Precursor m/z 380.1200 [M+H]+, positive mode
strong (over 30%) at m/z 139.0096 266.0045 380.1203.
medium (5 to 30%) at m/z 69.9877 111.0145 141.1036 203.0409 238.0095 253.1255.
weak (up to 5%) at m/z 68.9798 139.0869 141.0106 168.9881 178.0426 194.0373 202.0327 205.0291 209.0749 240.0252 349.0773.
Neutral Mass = 379.1121
Formula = C18H22ClN3O2S
Smiles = Cc1nc(COc2ccc(Cl)cc2)sc1C(=O)N1CCC(CNC)C1
Instrument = Bruker timsTOF Pro 2
Collision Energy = 20/40/60 eV combined
Ccs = 195.1
